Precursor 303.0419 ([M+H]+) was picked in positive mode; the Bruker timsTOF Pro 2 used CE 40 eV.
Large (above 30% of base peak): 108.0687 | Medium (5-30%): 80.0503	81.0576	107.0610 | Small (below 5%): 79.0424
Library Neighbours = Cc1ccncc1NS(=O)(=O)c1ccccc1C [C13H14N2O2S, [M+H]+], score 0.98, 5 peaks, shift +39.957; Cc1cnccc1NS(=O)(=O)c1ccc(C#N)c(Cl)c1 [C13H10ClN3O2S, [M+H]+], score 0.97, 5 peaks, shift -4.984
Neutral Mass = 302.0337
Formula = C12H9F3N2O2S
Fragments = 108.0687 C6H8N2+
Smiles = Cc1ccncc1NS(=O)(=O)c1cc(F)c(F)c(F)c1
